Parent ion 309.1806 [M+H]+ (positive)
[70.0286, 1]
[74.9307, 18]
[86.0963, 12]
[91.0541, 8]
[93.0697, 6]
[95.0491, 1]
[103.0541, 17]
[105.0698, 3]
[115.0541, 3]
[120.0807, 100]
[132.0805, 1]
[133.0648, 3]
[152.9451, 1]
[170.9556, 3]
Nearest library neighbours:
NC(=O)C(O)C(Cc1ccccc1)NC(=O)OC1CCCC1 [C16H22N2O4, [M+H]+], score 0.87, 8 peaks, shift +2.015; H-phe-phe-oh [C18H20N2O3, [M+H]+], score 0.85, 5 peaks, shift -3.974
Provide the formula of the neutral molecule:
C16H24N2O4
Precursor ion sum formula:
C16H25N2O4+
Peak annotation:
120.0807 C8H10N+, 103.0541 C8H7+, 86.0963 C5H12N+
Hydrogen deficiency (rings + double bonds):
6
Functional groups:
carboxylic acid, amide, alcohol, primary amine, benzene ring
Structure, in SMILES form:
CC(C)CC(NC(=O)C(O)C(N)Cc1ccccc1)C(=O)O
Compound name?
Bestatin
Instrument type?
Orbitrap ID-X
Energy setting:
NCE 60%
